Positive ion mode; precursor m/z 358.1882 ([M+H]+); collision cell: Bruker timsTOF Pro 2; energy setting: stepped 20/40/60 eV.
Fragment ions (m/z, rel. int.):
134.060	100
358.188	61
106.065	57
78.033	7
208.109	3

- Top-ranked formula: C18H23N5O3
- Precursor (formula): C18H24N5O3+
- Resolved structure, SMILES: Cn1c(N2CCC(NC(=O)CCc3ccccn3)C2)cc(=O)n(C)c1=O
